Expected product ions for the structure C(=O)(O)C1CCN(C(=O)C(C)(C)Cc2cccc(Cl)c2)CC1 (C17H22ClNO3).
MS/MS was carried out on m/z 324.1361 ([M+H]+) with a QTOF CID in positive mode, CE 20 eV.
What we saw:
112.0766   6% [C6H10NO+],
125.0162   19% [C7H6Cl+],
130.0871   4% [C6H12NO2+],
167.0632   100% [C10H12Cl+],
324.1371   29% [C17H23ClNO3+]
CCS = 172.8
